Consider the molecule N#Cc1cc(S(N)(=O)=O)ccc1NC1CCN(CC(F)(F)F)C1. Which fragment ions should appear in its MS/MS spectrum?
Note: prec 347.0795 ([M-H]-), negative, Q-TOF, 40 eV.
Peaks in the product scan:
117.045:28 196.019:45 208.088:25 247.093:29 248.101:100 267.100:28 327.075:48 347.081:32
